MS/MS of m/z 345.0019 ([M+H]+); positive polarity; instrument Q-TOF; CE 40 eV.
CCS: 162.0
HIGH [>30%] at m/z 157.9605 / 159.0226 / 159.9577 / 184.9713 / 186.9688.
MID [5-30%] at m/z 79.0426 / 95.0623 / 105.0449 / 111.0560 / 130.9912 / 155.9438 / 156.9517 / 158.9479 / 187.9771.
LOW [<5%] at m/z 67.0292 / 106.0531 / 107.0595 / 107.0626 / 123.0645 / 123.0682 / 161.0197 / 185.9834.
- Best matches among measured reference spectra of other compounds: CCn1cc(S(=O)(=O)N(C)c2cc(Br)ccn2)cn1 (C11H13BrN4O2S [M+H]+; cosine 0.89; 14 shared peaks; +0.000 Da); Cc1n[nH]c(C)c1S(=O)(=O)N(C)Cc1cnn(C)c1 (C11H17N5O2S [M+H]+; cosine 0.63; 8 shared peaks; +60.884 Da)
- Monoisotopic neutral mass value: 343.9943
- Which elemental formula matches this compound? C11H13BrN4O2S
- What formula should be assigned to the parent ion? C11H14BrN4O2S+
- What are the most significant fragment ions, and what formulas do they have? 184.9713 C6H6BrN2+, 159.0226 C5H7N2O2S+, 157.9605 C5H5BrN+, 156.9517 C5H4BrN+, 155.9438 C5H3BrN+, 130.9912 C3H3N2O2S+, 105.0449 C6H5N2+, 79.0426 C5H5N+
- Translate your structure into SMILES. CCn1cc(S(=O)(=O)N(C)c2ncccc2Br)cn1
